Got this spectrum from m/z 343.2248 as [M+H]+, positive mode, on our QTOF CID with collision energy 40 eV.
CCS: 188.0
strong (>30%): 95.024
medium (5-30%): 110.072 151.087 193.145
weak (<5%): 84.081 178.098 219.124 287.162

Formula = C18H26N6O
Name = N-[1-(1-tert-butyl-1H-pyrazole-4-carbonyl)piperidin-4-yl]-6-methylpyridazin-3-amine
Smiles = Cc1ccc(NC2CCN(C(=O)c3cnn(C(C)(C)C)c3)CC2)nn1
